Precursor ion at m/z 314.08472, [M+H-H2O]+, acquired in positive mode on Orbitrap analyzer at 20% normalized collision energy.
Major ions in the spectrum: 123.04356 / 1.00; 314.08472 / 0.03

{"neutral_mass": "331.0878", "precursor_ion": "C17H16NO3S+", "fragments": "123.04356 C7H7O2+", "formula": "C17H17NO4S", "rdbe": "10", "groups": "amide; alcohol; furan; thiophene", "smiles": "C(NC(=O)c1cc(C)oc1C)C(O)(c1ccsc1)c1ccco1"}
